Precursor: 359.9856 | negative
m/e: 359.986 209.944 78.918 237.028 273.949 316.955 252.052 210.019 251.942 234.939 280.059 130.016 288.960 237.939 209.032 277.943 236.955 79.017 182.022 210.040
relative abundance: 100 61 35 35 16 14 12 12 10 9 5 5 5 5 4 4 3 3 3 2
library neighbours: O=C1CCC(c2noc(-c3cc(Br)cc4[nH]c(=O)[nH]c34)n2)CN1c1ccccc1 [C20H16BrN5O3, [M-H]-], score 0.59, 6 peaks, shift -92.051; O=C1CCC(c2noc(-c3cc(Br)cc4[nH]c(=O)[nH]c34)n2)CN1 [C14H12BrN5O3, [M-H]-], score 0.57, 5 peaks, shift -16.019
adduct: [M-H]-
formula: C12H8BrN7O2
neutral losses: BrH (hydrogen bromide) to 280.059
diagnostic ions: 78.918 = bromide
groups: benzene ring; imidazole; aryl bromide
smiles: Cn1cc(-c2noc(-c3cc(Br)cc4[nH]c(=O)[nH]c34)n2)nn1
instrument: Bruker timsTOF Pro 2
collision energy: 20/40/60 eV combined
ccs: 185.7
